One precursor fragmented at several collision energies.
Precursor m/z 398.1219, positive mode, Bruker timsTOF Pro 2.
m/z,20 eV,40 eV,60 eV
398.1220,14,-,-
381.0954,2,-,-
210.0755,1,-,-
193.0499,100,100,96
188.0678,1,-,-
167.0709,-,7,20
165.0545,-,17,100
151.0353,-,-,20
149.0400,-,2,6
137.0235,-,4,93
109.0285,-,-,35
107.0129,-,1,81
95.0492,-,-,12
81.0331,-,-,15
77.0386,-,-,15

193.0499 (C10H9O4+) rules the low-energy spectrum, and 165.0545 (C9H9O3+) rules the high-energy one.
Adduct	[M+H]+
Fragments	193.0499 C10H9O4+; 165.0545 C9H9O3+; 151.0353 C9H5F2+; 137.0235 C7H5O3+; 109.0285 C6H5O2+; 107.0129 C6H3O2+; 95.0492 C6H7O+; 77.0386 C6H5+
Formula	C19H18F3NO5
Smiles	COc1cc(C(=O)NC(CO)c2ccc(C(F)(F)F)cc2)cc2c1OCCO2
